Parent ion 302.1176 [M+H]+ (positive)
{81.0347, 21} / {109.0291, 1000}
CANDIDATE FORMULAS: C12H19N3O4S (+2.3 ppm), C10H24NO5PS (-3.2 ppm), C10H22ClFN3O2P (-6.3 ppm); 42 CHNOPSFCl formulas within 10 ppm
FORMULA: C12H19N3O4S
FRAGMENTS: 109.0291 C6H5O2+
SMILES: Cc1ccoc1C(=O)N1CCN(S(=O)(=O)N(C)C)CC1
NAME: N,N-dimethyl-4-(3-methylfuran-2-carbonyl)piperazine-1-sulfonamide
INSTRUMENT: Bruker timsTOF Pro 2
COLLISION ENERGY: 40 eV
CCS: 161.8
